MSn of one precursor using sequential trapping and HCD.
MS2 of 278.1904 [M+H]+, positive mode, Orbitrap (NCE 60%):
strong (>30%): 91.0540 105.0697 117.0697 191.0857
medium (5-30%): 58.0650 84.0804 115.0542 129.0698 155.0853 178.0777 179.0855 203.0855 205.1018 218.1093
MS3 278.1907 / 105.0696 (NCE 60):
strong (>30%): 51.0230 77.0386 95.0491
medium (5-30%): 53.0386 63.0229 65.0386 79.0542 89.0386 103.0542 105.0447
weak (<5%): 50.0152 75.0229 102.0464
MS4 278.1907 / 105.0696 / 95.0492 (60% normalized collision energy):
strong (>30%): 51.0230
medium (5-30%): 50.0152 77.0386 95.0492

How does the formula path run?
C20H24N+, minus C12H15N gives C8H9+
Q: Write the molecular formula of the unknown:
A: C20H23N
Q: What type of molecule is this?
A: Dibenzocycloheptenes
Q: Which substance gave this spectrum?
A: amitriptyline
Q: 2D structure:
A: CN(C)CCC=C1c2ccccc2CCc2ccccc21
